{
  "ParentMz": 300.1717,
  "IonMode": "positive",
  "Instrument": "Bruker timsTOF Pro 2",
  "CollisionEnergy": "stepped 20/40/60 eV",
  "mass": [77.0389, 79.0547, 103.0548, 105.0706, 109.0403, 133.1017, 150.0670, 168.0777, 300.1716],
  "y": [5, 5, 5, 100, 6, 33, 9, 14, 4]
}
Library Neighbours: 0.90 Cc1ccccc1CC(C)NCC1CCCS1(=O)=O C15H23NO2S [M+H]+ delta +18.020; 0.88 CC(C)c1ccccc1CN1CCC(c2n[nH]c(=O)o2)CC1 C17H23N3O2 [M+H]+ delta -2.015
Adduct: [M+H]+
Neutral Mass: 299.1634
Formula: C17H21N3O2
Fragments: 168.0777 C7H10N3O2+; 150.0670 C7H8N3O+; 133.1017 C10H13+; 109.0403 C5H5N2O+; 105.0706 C8H9+
Smiles: COc1nccc(C(=O)N(C)C(C)Cc2ccc(C)cc2)n1
